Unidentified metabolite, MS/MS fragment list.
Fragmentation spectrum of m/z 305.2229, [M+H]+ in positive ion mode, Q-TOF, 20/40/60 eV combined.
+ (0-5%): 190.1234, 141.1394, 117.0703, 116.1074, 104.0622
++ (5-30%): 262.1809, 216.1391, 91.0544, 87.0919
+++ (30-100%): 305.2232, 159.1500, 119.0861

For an [M+H]+ ion, the uncharged species has mass 305.2229 - 1.0073 = 304.2156 Da.
We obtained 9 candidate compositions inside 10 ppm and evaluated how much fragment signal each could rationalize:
C18H28N2O2 +1.8 ppm, 100%
C15H29FN2O3 -2.0 ppm, 38%
C11H25FN8O +6.9 ppm, 45%
With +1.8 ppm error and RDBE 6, C18H28N2O2 fits the fragments better than the alternatives.
Subformula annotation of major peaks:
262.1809 C16H24NO2+, loss of C2H5N
216.1391 C14H18NO+, loss of C4H11NO
159.1500 C8H19N2O+, loss of C10H10O
119.0861 C9H11+, loss of C9H18N2O2
116.1074 C6H14NO+, loss of C12H15NO
91.0544 C7H7+, loss of C11H22N2O2; benzyl/tropylium
87.0919 C4H11N2+, loss of C14H18O2
Interpreted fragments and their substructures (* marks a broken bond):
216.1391 *CCN(CC*)C(=O)Cc1cc(C)ccc1C
159.1500 *N1CCN(C(CC)CO)CC1
119.0861 *Cc1cc(C)ccc1C
87.0919 *N1CCN(*)CC1
Hence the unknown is CCC(CO)N1CCN(C(=O)Cc2cc(C)ccc2C)CC1, corresponding to C18H28N2O2.
